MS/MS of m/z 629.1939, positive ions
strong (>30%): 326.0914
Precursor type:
[2M+Na]+
Neutral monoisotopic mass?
303.1019
Suggest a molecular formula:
C15H14FN3O3
IHD?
10
Instrument:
Bruker timsTOF Pro 2
Energy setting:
40 eV
CCS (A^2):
256.8
